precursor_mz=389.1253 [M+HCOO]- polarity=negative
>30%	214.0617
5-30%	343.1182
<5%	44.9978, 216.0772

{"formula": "C20H16N4O2", "fragments": "216.0772 C11H10N3O2-, 214.0617 C11H8N3O2-", "smiles": "O=C1NCc2nc3ccccc3c(=O)n2C1Cc1c[nH]c2ccccc12", "name": "Glyantrypine", "main_family": "Trichocomaceae", "instrument": "Orbitrap ID-X", "collision_energy": "NCE 20%"}
